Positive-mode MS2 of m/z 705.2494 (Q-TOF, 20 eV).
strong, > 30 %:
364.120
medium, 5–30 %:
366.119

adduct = [2M+Na]+
formula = C16H23NO5S
